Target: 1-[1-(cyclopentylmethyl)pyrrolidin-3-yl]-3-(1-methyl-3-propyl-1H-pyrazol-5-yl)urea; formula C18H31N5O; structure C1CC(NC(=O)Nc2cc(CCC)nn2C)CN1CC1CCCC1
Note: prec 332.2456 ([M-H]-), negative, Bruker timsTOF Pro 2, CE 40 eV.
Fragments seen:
Mass: 109.0773, 123.0804, 136.0885, 138.1040
Intensity: 2, 57, 9, 100
ion: C6H9N2-, -, C7H10N3-, C7H12N3-
CCS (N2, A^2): 201.8
